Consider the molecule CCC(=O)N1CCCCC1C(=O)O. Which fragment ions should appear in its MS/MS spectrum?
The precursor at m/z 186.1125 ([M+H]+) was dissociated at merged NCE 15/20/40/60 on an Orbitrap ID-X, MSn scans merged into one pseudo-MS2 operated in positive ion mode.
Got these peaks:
55.0541; 4
56.0494; 30
57.0333; 3
67.0541; 2
84.0806; 100
130.0861; 60
140.1068; 11
168.1019; 3
186.1126; 6
